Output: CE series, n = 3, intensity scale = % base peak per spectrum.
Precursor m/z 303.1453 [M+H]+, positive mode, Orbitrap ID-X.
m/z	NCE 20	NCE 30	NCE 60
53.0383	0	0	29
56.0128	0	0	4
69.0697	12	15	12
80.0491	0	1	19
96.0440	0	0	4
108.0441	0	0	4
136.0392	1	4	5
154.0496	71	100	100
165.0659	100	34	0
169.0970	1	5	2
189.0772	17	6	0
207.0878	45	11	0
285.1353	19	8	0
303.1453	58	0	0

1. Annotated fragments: 285.1353 C15H17N4O2+, 207.0878 C9H11N4O2+, 189.0772 C9H9N4O+, 165.0659 C8H9N2O2+, 80.0491 C5H6N+, 69.0697 C5H9+, 53.0383 C4H5+
2. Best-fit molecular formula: C15H18N4O3
3. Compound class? Carboxylic acids and derivatives / Carboxylic acid derivatives
4. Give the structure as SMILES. O=C(NCc1noc(C2CCCC2)n1)c1coc(C2CC2)n1
